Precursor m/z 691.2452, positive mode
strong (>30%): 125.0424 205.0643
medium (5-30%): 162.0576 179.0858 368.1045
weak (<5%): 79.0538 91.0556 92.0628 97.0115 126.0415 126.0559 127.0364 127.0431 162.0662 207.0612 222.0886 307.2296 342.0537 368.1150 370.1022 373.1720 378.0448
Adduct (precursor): [2M+H]+. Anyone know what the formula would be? C14H23N3O3S2. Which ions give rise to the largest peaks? 205.0643 C7H13N2O3S+; 162.0576 C6H12NO2S+; 125.0424 C7H9S+; 97.0115 C5H5S+. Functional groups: sulfonamide; urea; piperidine; thiophene. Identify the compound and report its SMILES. Cc1ccc(C(C)NC(=O)NC2CCCN(S(C)(=O)=O)C2)s1. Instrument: Bruker timsTOF Pro 2. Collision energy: 60 eV. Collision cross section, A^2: 251.4.
